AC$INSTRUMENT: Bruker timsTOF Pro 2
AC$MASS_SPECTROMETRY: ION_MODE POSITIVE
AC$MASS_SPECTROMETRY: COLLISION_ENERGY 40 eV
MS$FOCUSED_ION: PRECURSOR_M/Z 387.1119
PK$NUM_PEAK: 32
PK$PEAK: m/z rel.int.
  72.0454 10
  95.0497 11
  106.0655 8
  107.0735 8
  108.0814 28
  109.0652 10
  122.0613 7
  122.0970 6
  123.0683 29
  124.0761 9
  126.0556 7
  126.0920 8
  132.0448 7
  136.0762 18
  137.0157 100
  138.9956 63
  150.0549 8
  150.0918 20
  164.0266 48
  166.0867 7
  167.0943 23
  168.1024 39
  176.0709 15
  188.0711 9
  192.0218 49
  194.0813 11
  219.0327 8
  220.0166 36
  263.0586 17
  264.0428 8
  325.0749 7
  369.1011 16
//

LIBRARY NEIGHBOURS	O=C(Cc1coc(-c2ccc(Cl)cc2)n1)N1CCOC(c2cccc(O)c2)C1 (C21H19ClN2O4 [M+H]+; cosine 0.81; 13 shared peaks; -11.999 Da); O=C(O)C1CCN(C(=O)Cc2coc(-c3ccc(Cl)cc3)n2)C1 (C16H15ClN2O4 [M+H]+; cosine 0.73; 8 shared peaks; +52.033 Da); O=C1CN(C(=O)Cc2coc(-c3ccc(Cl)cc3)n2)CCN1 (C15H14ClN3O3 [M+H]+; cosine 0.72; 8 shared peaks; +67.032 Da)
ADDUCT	[M+H]+
NEUTRAL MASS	386.1033
FORMULA	C20H19ClN2O4
FRAGMENTS	263.0586 C13H12ClN2O2+; 220.0166 C11H7ClNO2+; 192.0218 C10H7ClNO+; 168.1024 C9H14NO2+; 164.0266 C9H7ClN+; 150.0918 C9H12NO+; 136.0762 C8H10NO+; 108.0814 C7H10N+
GROUPS	amide; benzene ring; morpholine; furan; aryl chloride
SMILES	c1cc(Cl)ccc1-c1nc(CC(=O)N2CCOC(c3ccc(C)o3)C2)co1
NAME	2-[2-(4-chlorophenyl)-1,3-oxazol-4-yl]-1-[2-(5-methylfuran-2-yl)morpholin-4-yl]ethan-1-one
